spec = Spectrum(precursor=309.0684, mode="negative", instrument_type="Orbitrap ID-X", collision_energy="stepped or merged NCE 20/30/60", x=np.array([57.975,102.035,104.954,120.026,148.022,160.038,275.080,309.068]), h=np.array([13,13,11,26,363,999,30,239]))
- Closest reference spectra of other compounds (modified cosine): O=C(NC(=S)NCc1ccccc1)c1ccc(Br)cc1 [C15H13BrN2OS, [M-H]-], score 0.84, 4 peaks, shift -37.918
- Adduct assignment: [M-H]-
- State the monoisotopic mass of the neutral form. 310.0752
- Anyone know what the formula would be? C15H13F3N2S
- Give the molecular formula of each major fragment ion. 160.038 C7H5F3N-, 148.022 C8H6NS-
- Which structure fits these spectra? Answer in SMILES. FC(F)(F)c1cccc(NC(=S)NCc2ccccc2)c1
